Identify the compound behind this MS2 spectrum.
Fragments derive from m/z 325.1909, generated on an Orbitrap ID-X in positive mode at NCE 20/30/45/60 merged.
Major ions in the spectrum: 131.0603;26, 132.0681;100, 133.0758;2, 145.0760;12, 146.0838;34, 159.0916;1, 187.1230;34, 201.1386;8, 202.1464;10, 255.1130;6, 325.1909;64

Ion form [M+H]+; neutral M computed as 325.1909 - 1.0073 = 324.1836.
Against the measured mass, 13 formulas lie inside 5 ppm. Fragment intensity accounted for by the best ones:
C20H24N2O2 -0.5 ppm, 100%
C15H25ClN6 +2.2 ppm, 97%
C13H24N8S -2.6 ppm, 100%
C17H25FN2O3 -4.0 ppm, 97%
C13H21FN8O +4.3 ppm, 97%
Fragment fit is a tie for C20H24N2O2 and C13H24N8S. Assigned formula C20H24N2O2 (-0.5 ppm, RDBE 10).
Fragment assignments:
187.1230 C12H15N2+, loss of C8H10O2
146.0838 C9H10N2+, loss of C11H15O2
145.0760 C9H9N2+, loss of C11H16O2
132.0681 C8H8N2+, loss of C12H17O2
131.0603 C8H7N2+, loss of C12H18O2
Product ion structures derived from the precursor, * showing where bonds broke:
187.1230 *c1nc2ccccc2n1CC(C)CC
146.0838 *Cc1nc2ccccc2n1C*
145.0760 *Cc1nc2ccccc2n1C*
Annotation: CCC(C)Cn1c(COc2ccc(OC)cc2)nc2ccccc21, C20H24N2O2
